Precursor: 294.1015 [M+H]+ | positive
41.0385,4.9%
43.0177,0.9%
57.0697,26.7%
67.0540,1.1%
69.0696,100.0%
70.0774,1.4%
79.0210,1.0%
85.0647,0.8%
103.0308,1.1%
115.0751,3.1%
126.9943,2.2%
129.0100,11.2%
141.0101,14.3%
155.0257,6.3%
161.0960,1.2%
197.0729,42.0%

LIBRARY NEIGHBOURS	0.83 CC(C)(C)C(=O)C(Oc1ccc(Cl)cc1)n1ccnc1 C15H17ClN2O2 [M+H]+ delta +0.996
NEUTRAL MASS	293.0931
FORMULA	C14H16ClN3O2
DIAGNOSTIC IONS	57.0697 = butyl cation
CLASS	Phenol ethers
SMILES	CC(C)(C)C(=O)C(Oc1ccc(Cl)cc1)n1cncn1
NAME	triadimefon
INSTRUMENT	Orbitrap ID-X
COLLISION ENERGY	NCE 30
